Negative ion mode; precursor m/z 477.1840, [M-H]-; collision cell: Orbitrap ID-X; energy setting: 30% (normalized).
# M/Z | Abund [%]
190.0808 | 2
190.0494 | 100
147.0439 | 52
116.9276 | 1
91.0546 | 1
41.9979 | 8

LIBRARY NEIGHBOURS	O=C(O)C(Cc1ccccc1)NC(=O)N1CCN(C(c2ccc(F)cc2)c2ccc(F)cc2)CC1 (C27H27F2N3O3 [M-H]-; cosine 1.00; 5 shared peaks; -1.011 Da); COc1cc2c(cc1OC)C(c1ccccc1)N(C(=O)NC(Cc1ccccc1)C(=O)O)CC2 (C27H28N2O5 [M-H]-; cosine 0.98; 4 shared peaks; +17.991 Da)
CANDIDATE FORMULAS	C27H27FN2O5 (+1.8 ppm), C30H32ClFS (+3.2 ppm), C17H39N2O7PS2 (-4.9 ppm); 139 CHNOPSFCl formulas within 5 ppm
FORMULA	C27H27FN2O5
PRECURSOR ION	C27H26FN2O5-
FRAGMENTS	41.9979 CNO-
SMILES	COc1cc2c(cc1OC)C(c1ccc(F)cc1)N(C(=O)NC(Cc1ccccc1)C(=O)O)CC2
